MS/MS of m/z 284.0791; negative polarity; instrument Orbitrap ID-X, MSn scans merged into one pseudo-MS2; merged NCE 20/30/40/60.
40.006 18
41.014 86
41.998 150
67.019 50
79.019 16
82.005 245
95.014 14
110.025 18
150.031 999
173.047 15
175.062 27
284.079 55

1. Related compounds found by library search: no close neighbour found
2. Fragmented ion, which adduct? [M-H]-
3. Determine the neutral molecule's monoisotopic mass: 285.0862
4. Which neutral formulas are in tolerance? C13H11N5O3 (+0.7 ppm), C9H16FNO8 (+1.3 ppm), C11H13F2N5S (+1.4 ppm), C7H17Cl2N7O (-2.8 ppm); 12 CHNOPSFCl formulas within 5 ppm
5. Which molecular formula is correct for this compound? C13H11N5O3
6. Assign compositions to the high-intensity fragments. 150.031 C6H4N3O2-, 82.005 C2N3O-, 67.019 C4H3O-, 41.998 CNO-, 41.014 CHN2-
7. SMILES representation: O=C(NCc1ccccn1)Nc1nnc(-c2ccco2)o1
